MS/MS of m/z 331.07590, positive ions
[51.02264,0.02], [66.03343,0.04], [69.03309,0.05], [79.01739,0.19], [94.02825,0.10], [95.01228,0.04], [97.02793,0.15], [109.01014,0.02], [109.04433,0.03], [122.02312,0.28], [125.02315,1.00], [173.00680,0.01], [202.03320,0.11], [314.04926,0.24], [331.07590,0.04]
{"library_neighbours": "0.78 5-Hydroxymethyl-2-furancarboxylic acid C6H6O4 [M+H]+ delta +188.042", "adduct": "[M+NH4]+", "neutral_mass": "313.0420", "candidate_formulas": "C13H12FNO5S (+0.2 ppm), C8H15F4NO3S2 (-2.8 ppm), C16H11NO4S (+3.8 ppm), C14H14ClFNO2P (-4.5 ppm), C14H13F2NOS2 (+4.5 ppm); 34 CHNOPSFCl formulas within 5 ppm", "formula": "C13H12FNO5S", "fragments": "314.04926 C13H13FNO5S+; 202.03320 C8H9FNO2S+; 125.02315 C6H5O3+; 122.02312 C6H4NO2+; 97.02793 C5H5O2+; 94.02825 C5H4NO+; 79.01739 C5H3O+; 69.03309 C4H5O+", "groups": "carboxylic acid, sulfonamide, benzene ring, furan, aryl fluoride", "smiles": "Cc1cc(F)ccc1S(=O)(=O)NCc1ccc(C(=O)O)o1", "instrument": "Orbitrap ID-X", "collision_energy": "stepped or merged NCE 15/20/60"}
